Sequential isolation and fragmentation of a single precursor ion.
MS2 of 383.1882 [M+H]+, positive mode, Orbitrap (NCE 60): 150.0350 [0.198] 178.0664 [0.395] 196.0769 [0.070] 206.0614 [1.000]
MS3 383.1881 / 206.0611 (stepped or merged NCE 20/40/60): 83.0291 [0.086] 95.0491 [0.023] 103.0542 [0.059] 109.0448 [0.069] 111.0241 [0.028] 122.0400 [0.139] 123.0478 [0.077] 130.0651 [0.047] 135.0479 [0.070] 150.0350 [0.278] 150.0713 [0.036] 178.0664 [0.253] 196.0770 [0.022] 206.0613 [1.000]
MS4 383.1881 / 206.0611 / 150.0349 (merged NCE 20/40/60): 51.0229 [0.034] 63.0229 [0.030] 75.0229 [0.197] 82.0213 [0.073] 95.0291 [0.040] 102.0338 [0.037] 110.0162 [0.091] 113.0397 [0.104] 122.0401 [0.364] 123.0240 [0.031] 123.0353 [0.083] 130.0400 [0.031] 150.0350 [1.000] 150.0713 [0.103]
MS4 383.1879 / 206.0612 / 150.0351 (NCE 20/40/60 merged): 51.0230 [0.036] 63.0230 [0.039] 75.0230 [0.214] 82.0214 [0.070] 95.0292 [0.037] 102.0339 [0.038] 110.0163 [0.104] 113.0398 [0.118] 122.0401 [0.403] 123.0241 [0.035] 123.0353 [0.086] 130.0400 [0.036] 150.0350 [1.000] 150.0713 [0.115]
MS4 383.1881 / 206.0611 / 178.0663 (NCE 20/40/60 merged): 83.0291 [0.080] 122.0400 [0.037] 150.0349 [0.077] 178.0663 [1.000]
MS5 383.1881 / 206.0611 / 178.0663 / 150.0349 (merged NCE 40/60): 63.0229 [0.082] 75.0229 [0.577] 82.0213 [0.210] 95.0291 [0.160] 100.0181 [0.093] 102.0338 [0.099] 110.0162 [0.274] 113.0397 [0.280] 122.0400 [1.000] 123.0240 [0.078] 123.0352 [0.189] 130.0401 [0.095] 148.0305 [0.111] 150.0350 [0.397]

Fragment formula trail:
C21H24FN4O2+, minus C10H15N3 gives C11H9FNO2+, minus C3H4O gives C8H5FNO+
C21H24FN4O2+, minus C10H15N3 gives C11H9FNO2+, minus C3H4O gives C8H5FNO+
C21H24FN4O2+, minus C10H15N3 gives C11H9FNO2+, minus CO gives C10H9FNO+, minus C2H4 gives C8H5FNO+
Empirical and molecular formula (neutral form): C21H23FN4O2. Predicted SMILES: Cc1ccncc1N1CCN(C(=O)c2cc(N3CCCC3=O)ccc2F)CC1.
